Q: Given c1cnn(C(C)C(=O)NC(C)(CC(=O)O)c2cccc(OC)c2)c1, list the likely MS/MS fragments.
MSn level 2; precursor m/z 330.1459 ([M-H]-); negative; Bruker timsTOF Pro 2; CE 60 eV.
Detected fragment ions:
s (> 30 %) at m/z 67.0305 [C3H3N2-] / 138.0665 [C6H8N3O-].
m (5–30 %) at m/z 117.0694 [C9H9-].
w (≤ 5 %) at m/z 133.0659 [C9H9O-] / 118.0287 [C7H4NO-].
Collision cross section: 179.2
